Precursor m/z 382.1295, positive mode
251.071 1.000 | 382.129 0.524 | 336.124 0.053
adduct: [M+H]+
candidate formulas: C14H24F5NOS2 (+0.7 ppm), C12H21F2N7OS2 (+1.4 ppm), C21H19NO6 (+2.6 ppm), C14H22ClF2N5OS (+5.4 ppm), C22H20FNO2S (+6.2 ppm); 116 CHNOPSFCl formulas within 10 ppm
formula: C21H19NO6
groups: carboxylic acid; amide; methoxy; benzene ring; morpholine; furan
smiles: COc1ccc2c(-c3ccccc3)c(C(=O)N3CCOC(C(=O)O)C3)oc2c1
instrument: Bruker timsTOF Pro 2
collision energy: 20 eV
ccs: 188.6
